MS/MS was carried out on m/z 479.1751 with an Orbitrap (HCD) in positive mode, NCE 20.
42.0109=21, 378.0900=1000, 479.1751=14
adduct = [M+H]+
neutral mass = 478.1675
candidate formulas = C25H26N4O4S (+0.7 ppm), C23H34ClF2O2PS (+0.9 ppm), C27H27ClF4O (-1.7 ppm), C26H22N8S (-2.1 ppm), C13H26F3N8O6P (+2.8 ppm); 162 CHNOPSFCl formulas within 5 ppm
formula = C25H26N4O4S
precursor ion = C25H27N4O4S+
fragments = 378.0900 C20H16N3O3S+
rdbe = 15
smiles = COc1ccc(C)cc1-n1c(SCC(=O)NCC2CCCO2)nc2c([nH]c3ccccc32)c1=O
